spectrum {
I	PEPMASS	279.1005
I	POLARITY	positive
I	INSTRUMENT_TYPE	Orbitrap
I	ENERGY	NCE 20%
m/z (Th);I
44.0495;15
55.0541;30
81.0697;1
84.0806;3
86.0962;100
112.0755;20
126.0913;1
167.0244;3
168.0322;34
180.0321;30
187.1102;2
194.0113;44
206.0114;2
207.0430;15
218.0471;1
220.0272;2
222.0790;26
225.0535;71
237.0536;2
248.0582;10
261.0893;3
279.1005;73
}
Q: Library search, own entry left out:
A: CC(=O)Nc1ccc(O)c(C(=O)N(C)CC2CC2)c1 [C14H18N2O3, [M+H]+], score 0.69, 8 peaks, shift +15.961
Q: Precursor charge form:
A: [M+H]+
Q: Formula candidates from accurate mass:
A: C13H15ClN4O (-0.8 ppm), C7H16F2N2O7 (+2.4 ppm), C16H16F2S (-3.1 ppm), C11H19O6P (+4.7 ppm); 20 CHNOPSFCl formulas within 5 ppm
Q: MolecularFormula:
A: C13H15ClN4O
Q: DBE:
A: 8
Q: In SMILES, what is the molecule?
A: CN(CC1CC1)C(=O)Nc1ccc(Cl)c2cn[nH]c12
